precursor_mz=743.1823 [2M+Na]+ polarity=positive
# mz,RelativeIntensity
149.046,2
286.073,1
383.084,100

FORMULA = C18H17FN2O3S
RDBE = 11
INSTRUMENT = Bruker timsTOF Pro 2
COLLISION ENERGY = 60 eV
CCS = 263.4
